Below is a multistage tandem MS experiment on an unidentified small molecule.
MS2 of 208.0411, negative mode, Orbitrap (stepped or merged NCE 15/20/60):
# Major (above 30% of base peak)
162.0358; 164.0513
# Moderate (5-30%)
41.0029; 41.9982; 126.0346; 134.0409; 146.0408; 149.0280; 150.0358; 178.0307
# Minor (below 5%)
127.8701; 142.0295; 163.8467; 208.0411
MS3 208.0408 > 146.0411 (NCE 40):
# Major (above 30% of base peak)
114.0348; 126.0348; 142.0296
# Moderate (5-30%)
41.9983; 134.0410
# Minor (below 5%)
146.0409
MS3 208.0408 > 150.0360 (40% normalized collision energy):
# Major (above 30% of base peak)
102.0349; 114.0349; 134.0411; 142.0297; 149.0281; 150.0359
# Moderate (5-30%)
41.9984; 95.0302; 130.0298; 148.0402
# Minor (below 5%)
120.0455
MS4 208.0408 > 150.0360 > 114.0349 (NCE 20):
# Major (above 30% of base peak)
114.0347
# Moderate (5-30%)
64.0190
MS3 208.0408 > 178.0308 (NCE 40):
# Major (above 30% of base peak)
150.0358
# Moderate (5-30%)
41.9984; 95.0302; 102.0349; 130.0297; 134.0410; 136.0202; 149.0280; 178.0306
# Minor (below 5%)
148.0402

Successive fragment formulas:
C10H7FNO3- -(CH2O3)-> C9H5FN-
C10H7FNO3- -(C2H2O2)-> C8H5FNO- -(FHO)-> C8H4N-
C10H7FNO3- -(CH2O)-> C9H5FNO2-
ADDUCT	[M-H]-
FORMULA	C10H8FNO3
SMILES	O=C1CC(C(=O)O)c2ccc(F)cc2N1
